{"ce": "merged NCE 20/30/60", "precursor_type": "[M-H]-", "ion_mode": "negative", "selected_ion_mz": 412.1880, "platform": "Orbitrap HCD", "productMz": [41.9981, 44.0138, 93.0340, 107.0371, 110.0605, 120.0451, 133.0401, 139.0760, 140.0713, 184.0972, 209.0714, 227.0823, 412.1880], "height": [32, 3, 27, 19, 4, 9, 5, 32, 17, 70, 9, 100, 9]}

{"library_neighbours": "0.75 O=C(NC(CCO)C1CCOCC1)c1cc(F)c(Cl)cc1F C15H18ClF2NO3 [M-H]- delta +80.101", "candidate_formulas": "C22H27N3O5 (+0.5 ppm), C17H30F3N3O3S (-1.7 ppm), C17H27F4N3O4 (+3.6 ppm), C15H29F6N3OS (+4.2 ppm), C20H32FN3OS2 (-4.4 ppm); 43 CHNOPSFCl formulas within 5 ppm", "formula": "C22H27N3O5", "fragments": "227.0823 C13H11N2O2-; 184.0972 C9H14NO3-; 139.0760 C8H11O2-; 93.0340 C6H5O-; 41.9981 CNO-", "smiles": "NC(=O)c1ccccc1Oc1ccc(NC(=O)NC(CCO)C2CCOCC2)cc1"}
